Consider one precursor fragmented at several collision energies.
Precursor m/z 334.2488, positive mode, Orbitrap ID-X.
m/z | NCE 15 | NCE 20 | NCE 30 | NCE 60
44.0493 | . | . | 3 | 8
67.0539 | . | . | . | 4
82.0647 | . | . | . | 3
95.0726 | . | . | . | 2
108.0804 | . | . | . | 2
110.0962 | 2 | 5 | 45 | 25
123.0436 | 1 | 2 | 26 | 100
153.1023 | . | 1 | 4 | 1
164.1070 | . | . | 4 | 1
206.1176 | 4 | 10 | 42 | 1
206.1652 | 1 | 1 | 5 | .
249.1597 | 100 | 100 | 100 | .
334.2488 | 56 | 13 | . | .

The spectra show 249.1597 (C14H21N2O2+) as the strongest signal at low energy, with 123.0436 (C7H7O2+) taking its place at high energy.
adduct: [M+H]+
fragments: 249.1597 C14H21N2O2+, 206.1176 C12H16NO2+, 123.0436 C7H7O2+, 110.0962 C7H12N+
formula: C19H31N3O2
smiles: C1CC(CNC(=O)c2oc(C)cc2C)(N2CCCCC2)CCN1C
